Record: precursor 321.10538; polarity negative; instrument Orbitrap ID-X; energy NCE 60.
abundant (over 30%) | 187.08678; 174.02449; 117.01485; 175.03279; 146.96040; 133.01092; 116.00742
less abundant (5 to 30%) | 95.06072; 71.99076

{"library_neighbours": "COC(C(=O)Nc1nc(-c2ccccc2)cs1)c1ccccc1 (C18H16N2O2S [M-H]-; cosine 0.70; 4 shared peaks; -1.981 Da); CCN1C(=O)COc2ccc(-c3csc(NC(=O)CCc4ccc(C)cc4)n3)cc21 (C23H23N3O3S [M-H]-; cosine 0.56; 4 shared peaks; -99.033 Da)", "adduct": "[M-H]-", "neutral_mass": "322.1140", "formula": "C19H18N2OS", "fragments": "175.03279 C9H7N2S-, 174.02449 C9H6N2S-", "smiles": "CCC(C(=O)Nc1nc(-c2ccccc2)cs1)c1ccccc1", "name": "2-phenyl-N-(4-phenyl-1,3-thiazol-2-yl)butanamide"}
